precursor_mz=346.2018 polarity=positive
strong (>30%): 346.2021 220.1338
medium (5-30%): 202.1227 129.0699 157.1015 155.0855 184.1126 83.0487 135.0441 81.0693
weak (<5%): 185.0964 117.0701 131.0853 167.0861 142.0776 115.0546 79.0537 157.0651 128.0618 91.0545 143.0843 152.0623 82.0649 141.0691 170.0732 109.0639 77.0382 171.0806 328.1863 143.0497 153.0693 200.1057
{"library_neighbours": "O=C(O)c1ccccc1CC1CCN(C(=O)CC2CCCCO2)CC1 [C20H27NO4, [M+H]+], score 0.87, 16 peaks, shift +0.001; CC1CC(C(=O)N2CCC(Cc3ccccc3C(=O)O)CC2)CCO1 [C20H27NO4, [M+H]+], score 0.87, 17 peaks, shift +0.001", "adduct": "[M+H]+", "formula": "C20H27NO4", "fragments": "220.1338 C13H18NO2+, 202.1227 C13H16NO+, 157.1015 C12H13+, 155.0855 C12H11+, 129.0699 C10H9+", "groups": "carboxylic acid, amide, benzene ring, piperidine", "smiles": "O=C(O)c1ccccc1CC1CCN(C(=O)CCC2CCOC2)CC1", "instrument": "Bruker timsTOF Pro 2", "collision_energy": "20/40/60 eV combined", "ccs": "186.4"}
